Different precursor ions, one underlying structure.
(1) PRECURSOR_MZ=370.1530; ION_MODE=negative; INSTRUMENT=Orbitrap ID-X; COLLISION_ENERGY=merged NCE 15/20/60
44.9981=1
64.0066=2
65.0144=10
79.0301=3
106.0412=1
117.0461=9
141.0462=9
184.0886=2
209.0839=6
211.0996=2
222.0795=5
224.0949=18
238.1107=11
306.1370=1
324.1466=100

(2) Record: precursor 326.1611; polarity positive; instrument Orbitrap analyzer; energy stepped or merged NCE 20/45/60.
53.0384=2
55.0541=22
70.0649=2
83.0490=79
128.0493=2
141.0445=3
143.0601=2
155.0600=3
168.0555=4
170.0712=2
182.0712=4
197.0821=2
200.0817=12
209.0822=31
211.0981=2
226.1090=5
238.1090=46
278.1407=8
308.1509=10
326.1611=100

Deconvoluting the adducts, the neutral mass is 325.1548 from 370.1530 as [M+HCOO]-; 325.1538 from 326.1611 as [M+H]+.
Question: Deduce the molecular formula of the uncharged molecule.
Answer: C17H19N5O2
Question: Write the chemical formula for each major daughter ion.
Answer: from the [M+HCOO]- precursor, 324.1466 C17H18N5O2-, 238.1107 C13H12N5-, 224.0949 C12H10N5-, 222.0795 C12H8N5-, 209.0839 C12H9N4-
Question: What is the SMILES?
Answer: Cc1nc(NCC2(O)CCOC2)c2cnn(-c3ccccc3)c2n1
